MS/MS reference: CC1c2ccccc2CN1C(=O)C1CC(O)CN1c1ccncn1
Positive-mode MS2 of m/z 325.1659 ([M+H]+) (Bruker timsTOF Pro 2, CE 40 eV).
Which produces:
above 30% of base peak: 120.0562 121.0640 165.0905 325.1670. 5-30%: 132.0815 134.0719 138.0670 164.0828.
